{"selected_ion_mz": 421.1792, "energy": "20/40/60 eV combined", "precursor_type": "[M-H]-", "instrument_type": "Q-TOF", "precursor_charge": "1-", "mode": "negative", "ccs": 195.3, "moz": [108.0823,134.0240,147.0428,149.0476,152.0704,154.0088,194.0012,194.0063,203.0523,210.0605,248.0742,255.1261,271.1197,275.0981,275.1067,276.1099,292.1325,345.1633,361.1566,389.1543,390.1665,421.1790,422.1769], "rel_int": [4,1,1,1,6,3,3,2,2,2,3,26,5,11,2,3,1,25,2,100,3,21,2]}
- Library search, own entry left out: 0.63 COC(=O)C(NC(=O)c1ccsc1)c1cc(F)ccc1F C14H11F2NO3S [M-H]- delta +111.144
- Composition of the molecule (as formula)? C21H30N2O5S
- Key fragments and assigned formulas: 389.1543 C20H25N2O4S-; 345.1633 C19H25N2O2S-; 248.0742 C13H14NO2S-; 154.0088 C7H6O2S-; 152.0704 C8H10NO2-; 108.0823 C7H10N-
- Neutral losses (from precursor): CH4O (methanol) to 389.1543
- Which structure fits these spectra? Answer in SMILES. COC(=O)C1(NC(=O)CCc2ccc(S(=O)(=O)N3CCCC3)cc2)CCCCC1
